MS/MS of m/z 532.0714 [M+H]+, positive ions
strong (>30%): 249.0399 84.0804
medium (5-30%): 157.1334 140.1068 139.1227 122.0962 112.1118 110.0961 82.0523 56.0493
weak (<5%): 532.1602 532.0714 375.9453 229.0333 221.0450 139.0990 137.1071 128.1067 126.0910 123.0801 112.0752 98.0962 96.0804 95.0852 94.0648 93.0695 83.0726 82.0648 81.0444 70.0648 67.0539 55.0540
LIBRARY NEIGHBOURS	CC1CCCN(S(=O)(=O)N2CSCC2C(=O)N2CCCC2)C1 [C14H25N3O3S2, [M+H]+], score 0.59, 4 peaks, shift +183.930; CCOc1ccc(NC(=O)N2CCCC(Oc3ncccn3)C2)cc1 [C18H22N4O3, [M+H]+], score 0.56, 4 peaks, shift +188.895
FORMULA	C21H21F3IN3O2
FRAGMENTS	249.0399 C13H6F3NO+, 140.1068 C8H14NO+, 139.1227 C8H15N2+, 122.0962 C8H12N+, 112.1118 C7H14N+, 84.0804 C5H10N+, 82.0523 C4H6N2+, 56.0493 C3H6N+
RDBE	11
GROUPS	amide; alcohol; secondary amine; aniline nitrogen; benzene ring; piperidine; aryl fluoride
SMILES	c1c(I)ccc(Nc2c(C(=O)N3CC(O)(C4CCCCN4)C3)ccc(F)c2F)c1F
NAME	Cobimetinib
INSTRUMENT	Orbitrap ID-X
COLLISION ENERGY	merged NCE 20/30/45/60
